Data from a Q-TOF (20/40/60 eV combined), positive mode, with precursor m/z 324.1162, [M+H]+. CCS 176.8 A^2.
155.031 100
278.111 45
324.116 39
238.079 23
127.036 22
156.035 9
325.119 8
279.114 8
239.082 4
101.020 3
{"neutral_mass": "323.1081", "formula": "C15H15F2N3O3", "fragments": "278.111 C14H14F2N3O+; 238.079 C11H10F2N3O+; 155.031 C8H5F2O+", "rdbe": "9", "smiles": "Cc1cc(F)c(C(=O)Nc2cnn(C(C)(C)C(=O)O)c2)cc1F", "name": "2-[4-(2,5-difluoro-4-methylbenzamido)-1H-pyrazol-1-yl]-2-methylpropanoic acid"}
